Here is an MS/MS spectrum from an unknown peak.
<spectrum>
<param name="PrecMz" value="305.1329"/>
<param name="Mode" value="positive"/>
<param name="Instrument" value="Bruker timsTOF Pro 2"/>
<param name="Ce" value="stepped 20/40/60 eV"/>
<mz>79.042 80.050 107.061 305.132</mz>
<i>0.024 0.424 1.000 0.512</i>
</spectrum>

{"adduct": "[M+H]+", "formula": "C16H20N2O2S", "smiles": "CCC(C)c1ccc(S(=O)(=O)NCc2ccncc2)cc1"}
